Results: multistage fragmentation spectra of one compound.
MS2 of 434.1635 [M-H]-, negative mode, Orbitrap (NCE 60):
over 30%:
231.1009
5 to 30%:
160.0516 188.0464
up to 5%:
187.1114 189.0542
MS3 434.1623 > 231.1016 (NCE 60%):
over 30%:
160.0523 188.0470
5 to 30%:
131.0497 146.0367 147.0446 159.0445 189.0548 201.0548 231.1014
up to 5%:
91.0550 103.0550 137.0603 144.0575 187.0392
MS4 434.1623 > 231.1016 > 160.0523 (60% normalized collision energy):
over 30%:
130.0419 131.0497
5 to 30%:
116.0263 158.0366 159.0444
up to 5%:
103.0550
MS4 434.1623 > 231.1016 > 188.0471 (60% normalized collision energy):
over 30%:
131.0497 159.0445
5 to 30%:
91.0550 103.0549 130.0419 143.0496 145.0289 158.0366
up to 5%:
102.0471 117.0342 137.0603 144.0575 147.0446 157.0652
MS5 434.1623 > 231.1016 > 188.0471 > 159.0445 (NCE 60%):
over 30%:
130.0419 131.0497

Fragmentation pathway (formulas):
C22H28NO6S- -(C8H13NO3S)-> C14H15O3- -(C4H7O)-> C10H8O2-
C22H28NO6S- -(C8H13NO3S)-> C14H15O3- -(C3H7)-> C11H8O3- -(CHO)-> C10H7O2-
formula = C22H29NO6S
name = EiM07-16990
smiles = O=c1cc(CCCC)c2ccc(OC(C)C(=O)NC(CCSC)C(=O)O)c(C)c2o1
